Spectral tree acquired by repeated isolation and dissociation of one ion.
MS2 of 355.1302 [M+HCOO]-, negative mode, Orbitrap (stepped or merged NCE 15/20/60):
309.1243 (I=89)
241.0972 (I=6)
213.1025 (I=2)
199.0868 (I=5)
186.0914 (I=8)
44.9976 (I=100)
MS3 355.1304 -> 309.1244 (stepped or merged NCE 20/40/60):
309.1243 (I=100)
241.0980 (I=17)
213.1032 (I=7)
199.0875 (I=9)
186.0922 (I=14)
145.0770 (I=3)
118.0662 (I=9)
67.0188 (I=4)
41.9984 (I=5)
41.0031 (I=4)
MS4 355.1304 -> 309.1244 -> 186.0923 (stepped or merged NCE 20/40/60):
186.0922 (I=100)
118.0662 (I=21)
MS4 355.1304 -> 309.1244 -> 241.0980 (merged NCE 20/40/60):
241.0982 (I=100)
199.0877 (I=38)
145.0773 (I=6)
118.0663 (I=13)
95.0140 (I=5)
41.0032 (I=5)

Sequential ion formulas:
C19H19N2O5- -(CH2O2)-> C18H17N2O3- -(C6H5NO2)-> C12H12NO-
C19H19N2O5- -(CH2O2)-> C18H17N2O3- -(C4H4O)-> C14H13N2O2-
Identify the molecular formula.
C18H18N2O3
Any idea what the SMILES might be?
O=C(Nc1ccc2c(c1)CN(C(=O)c1ccco1)CC2)C1CC1
